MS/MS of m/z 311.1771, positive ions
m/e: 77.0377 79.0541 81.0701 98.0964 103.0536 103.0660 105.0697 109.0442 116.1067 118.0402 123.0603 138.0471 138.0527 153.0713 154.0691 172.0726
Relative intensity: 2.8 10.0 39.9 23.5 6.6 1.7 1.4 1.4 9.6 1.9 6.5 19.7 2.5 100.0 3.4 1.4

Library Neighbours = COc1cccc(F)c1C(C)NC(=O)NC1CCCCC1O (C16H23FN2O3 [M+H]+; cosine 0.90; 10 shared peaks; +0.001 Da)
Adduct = [M+H]+
Formula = C16H23FN2O3
Precursor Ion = C16H24FN2O3+
Fragments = 153.0713 C9H10FO+; 138.0471 C8H7FO+; 123.0603 C8H8F+; 116.1067 C6H14NO+; 103.0536 C8H7+; 98.0964 C6H12N+; 81.0701 C6H9+; 79.0541 C6H7+
Smiles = COc1cc(C(C)NC(=O)NCC2CCC(O)C2)ccc1F
Instrument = Bruker timsTOF Pro 2
Collision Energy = 40 eV
Ccs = 173.8
